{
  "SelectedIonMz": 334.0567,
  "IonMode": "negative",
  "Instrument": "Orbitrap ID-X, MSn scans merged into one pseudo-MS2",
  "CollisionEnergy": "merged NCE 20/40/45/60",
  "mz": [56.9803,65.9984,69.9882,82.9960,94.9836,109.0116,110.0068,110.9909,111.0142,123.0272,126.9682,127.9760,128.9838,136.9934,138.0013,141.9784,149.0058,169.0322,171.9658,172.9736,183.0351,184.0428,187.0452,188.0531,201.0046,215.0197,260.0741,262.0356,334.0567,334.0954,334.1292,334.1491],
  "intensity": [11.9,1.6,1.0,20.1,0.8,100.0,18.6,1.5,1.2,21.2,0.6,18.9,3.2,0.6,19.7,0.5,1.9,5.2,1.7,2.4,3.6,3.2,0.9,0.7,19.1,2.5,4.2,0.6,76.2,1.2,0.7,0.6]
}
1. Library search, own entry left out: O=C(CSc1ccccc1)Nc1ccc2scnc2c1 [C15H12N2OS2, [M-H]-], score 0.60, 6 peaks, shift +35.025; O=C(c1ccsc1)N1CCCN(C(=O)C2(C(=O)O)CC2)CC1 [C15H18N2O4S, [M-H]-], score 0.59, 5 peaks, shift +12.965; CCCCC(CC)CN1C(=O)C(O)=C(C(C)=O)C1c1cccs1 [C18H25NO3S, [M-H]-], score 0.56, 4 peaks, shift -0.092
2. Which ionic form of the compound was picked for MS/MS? [M-H]-
3. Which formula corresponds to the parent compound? C16H17NO3S2
4. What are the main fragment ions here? 138.0013 C6H4NOS-; 123.0272 C7H7S-; 109.0116 C6H5S-
5. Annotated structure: CCOC(=O)c1sc(NC(=O)CSc2ccccc2)cc1C
